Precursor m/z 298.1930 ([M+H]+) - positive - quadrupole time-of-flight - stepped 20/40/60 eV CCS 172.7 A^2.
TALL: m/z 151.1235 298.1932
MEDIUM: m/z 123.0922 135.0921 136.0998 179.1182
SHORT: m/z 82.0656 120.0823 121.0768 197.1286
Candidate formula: C15H24FN3O2. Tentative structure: CCc1nn(C)c(CC)c1CC(=O)N1CC(F)CC1CO.
